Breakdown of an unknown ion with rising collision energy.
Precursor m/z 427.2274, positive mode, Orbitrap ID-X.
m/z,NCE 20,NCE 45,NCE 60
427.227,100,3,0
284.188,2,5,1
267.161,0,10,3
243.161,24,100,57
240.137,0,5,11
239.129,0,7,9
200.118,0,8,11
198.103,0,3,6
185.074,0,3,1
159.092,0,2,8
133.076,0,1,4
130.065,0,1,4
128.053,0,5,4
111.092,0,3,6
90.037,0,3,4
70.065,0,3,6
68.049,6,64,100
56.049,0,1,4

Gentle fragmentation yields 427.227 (C22H31N6OS+) as the main ion, while stronger fragmentation makes 68.049 (C4H6N+) the main ion.
{"adduct": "[M+H]+", "fragments": "243.161 C14H19N4+, 200.118 C12H14N3+, 68.049 C4H6N+", "formula": "C22H30N6OS", "smiles": "Cc1cc(N2CCN(C3CNC(C(=O)N4CCSC4)C3)CC2)n(-c2ccccc2)n1", "name": "Teneligliptin"}
